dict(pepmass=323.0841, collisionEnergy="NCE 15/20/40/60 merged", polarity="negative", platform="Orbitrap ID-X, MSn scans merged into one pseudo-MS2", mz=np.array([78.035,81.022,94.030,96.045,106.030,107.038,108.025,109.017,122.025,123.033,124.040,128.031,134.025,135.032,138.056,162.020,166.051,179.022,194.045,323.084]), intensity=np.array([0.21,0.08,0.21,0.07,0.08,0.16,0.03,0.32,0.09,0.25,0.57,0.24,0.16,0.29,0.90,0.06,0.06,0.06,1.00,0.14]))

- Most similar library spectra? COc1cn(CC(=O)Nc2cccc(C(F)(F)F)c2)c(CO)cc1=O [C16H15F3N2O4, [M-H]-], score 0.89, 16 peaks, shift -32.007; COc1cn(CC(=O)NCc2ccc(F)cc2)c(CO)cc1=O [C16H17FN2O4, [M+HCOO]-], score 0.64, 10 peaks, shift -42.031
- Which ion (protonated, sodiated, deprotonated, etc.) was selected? [M-H]-
- Deduce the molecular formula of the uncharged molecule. C15H14F2N2O4
- Structure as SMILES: COc1cn(CC(=O)Nc2ccc(F)cc2F)c(CO)cc1=O
